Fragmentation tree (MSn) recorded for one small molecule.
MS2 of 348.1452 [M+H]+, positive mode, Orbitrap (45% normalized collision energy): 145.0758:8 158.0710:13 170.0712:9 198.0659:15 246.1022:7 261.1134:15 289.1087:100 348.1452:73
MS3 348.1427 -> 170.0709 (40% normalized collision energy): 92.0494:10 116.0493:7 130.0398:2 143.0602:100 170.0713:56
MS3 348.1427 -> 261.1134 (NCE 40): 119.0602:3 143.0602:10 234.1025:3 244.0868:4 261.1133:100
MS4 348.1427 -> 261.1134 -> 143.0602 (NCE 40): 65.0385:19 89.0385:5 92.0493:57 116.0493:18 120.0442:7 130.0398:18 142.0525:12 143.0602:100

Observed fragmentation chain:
C19H18N5O2+ -(C9H10N2O2)-> C10H8N3+
C19H18N5O2+ -(C3H5NO2)-> C16H13N4+ -(C7H6N2)-> C9H7N2+
MolecularFormula: C19H17N5O2. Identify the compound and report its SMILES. CNC(=O)c1cccc(N2CC(O)=C(c3nc4ccccc4[nH]3)C2=N)c1.
